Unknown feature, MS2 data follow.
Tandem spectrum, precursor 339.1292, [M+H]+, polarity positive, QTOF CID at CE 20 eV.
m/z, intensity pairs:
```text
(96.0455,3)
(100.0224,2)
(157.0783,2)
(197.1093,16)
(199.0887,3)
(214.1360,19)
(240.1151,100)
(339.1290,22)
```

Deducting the [M+H]+ adduct from the precursor gives 339.1292 - 1.0073 = 338.1219 Da.
Elemental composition C15H19FN4O2S (+1.9 ppm, RDBE 8), picked from 73 formulas within 10 ppm.
Fragment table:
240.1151 C11H15FN3O2+, loss of C4H5NS
214.1360 C10H17FN3O+, loss of C5H3NOS
197.1093 C10H14FN2O+, loss of C5H6N2OS
Explained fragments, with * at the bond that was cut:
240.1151 *C(=O)NCC1CC(F)CN1Cc1cc(C)no1
214.1360 *NCC1CC(F)CN1Cc1cc(C)no1
197.1093 *CC1CC(F)CN1Cc1cc(C)no1
Our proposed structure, Cc1cc(CN2CC(F)CC2CNC(=O)Nc2ccsc2)on1, matches the formula C15H19FN4O2S.
